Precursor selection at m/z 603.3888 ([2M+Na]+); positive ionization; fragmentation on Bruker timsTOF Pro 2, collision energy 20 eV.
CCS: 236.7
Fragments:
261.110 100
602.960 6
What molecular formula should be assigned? C17H26N2O2.
